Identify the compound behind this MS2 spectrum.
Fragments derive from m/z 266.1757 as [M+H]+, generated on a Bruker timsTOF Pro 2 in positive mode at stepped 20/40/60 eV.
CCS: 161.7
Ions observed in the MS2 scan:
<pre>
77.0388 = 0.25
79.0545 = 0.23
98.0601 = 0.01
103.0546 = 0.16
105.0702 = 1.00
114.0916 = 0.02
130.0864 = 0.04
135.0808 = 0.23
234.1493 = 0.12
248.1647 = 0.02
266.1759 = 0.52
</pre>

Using [M+H]+, the arithmetic 266.1757 - 1.0073 gives 265.1684 Da for M.
Even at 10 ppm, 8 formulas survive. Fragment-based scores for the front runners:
C15H23NO3 +2.4 ppm, 100%
C13H20FN5 -7.0 ppm, 79%
C8H20FN7O2 +8.2 ppm, 15%
The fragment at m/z 234.1493 argues against C13H20FN5, since only C15H23NO3 gives a fit, namely C14H20NO2+.
Preferred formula C15H23NO3 -- +2.4 ppm, RDBE 5, strongest fragment support.
Assigned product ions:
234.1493 C14H20NO2+, loss of methanol (CH4O)
135.0808 C9H11O+, loss of C6H13NO2
130.0864 C6H12NO2+, loss of C9H12O
105.0702 C8H9+, loss of C7H15NO3
103.0546 C8H7+, loss of C7H17NO3
79.0545 C6H7+, loss of C9H17NO3
77.0388 C6H5+, loss of C9H19NO3; phenyl
The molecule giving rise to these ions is COCc1cccc(CN2CC(OC)CC2CO)c1 (C15H23NO3).
